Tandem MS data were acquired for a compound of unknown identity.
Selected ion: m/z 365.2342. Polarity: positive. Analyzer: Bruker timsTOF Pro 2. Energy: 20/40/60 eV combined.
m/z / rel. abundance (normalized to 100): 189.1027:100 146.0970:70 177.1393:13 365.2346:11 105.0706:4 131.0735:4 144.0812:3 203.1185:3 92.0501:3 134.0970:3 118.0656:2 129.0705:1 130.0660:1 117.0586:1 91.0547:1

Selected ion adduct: [M+H]+. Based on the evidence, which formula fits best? C22H28N4O. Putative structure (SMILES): O=C(NCc1ccc2c(n1)CCCC2)N1CCC(Cc2cccnc2)CC1.
